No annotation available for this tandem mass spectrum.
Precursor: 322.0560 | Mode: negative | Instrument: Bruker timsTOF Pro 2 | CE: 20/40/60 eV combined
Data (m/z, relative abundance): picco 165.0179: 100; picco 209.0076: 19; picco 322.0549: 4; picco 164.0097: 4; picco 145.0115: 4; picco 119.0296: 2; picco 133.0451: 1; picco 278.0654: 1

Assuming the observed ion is [M-H]-, M is 322.0560 + 1.0073 = 323.0633 Da.
Mass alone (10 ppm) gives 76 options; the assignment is C15H14FNO4S, error +1.6 ppm, RDBE 9.
Peak-by-peak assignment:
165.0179 C9H6FS-, loss of C6H7NO4
164.0097 C9H5FS-, loss of C6H8NO4
145.0115 C9H5S-, loss of C6H8FNO4
Give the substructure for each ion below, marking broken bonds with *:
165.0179 *c1sc2cccc(F)c2c1C
164.0097 *c1sc2cccc(F)c2c1C
145.0115 *c1sc2cccc(*)c2c1C
The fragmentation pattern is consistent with O1CCN(C(=O)c2sc3cccc(F)c3c2C)C(C(=O)O)C1, formula C15H14FNO4S.
